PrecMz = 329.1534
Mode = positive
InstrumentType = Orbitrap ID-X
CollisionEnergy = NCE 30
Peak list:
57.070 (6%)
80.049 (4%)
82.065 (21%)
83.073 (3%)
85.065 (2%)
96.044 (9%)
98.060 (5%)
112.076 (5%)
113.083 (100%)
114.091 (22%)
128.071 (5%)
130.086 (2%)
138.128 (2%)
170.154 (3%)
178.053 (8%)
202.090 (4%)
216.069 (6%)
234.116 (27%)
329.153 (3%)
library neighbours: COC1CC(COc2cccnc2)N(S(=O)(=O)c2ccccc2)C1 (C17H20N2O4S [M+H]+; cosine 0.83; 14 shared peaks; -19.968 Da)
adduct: [M+H]+
formula: C15H24N2O4S
precursor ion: C15H25N2O4S+
smiles: COC1CC(COc2cccnc2)N(S(=O)(=O)CC(C)C)C1
